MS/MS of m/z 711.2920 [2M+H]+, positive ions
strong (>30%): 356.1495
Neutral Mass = 355.1420
Formula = C20H21NO5
Fragments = 356.1495 C20H22NO5+
Instrument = Bruker timsTOF Pro 2
Collision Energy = 20 eV
Ccs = 255.1
